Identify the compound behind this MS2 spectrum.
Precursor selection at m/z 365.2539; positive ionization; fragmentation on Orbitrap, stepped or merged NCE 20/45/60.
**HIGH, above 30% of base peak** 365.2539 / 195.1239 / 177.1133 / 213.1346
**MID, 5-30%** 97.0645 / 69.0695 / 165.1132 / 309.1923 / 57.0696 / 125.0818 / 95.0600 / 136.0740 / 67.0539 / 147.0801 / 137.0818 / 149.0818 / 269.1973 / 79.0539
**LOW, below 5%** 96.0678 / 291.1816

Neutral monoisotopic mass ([M+H]+): 365.2539 - 1.0073 = 364.2466 Da
10 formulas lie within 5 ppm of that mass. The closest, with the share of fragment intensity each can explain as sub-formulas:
C13H33N8O2P +0.6 ppm, 37%
C12H29FN10O2 +2.0 ppm, 37%
C19H32N4O3 -2.2 ppm, 96%
C12H32N10OS -4.1 ppm, 41%
We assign C19H32N4O3, which fits the MS/MS peaks best (-2.2 ppm; RDBE = 6).
Top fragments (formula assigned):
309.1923 C15H25N4O3+, loss of butene (C4H8)
195.1239 C9H15N4O+, loss of C10H18O2
177.1133 C9H13N4+, loss of C10H20O3
165.1132 C8H13N4+, loss of C11H20O3
136.0740 C6H8N4+, loss of C13H25O3
125.0818 C5H9N4+, loss of C14H24O3
97.0645 C6H9O+, loss of C13H24N4O2
69.0695 C5H9+, loss of C14H24N4O3
57.0696 C4H9+, loss of C15H24N4O3; butyl cation
Candidate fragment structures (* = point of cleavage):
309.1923 *n1c(C2CCCO2)nnc1N1CC(C)OC2(CCOCC2)C1
97.0645 *CC1(*)CCOCC1
57.0696 *CC(C)C
The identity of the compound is CC(C)Cn1c(C2CCCO2)nnc1N1CC(C)OC2(CCOCC2)C1, formula C19H32N4O3.
